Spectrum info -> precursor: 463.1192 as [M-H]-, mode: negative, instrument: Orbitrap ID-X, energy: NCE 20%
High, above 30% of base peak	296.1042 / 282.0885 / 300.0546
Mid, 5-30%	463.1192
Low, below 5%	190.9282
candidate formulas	C20H28ClF2N2O2PS (-0.2 ppm), C15H26ClN8O3PS (-2.1 ppm), C24H21ClN4O4 (+2.9 ppm); 177 CHNOPSFCl formulas within 5 ppm
formula	C24H21ClN4O4
fragments	296.1042 C16H14N3O3-, 282.0885 C15H12N3O3-
smiles	COc1ccc(Cn2c(=O)c3ncccc3n(CC(=O)NCc3ccccc3Cl)c2=O)cc1
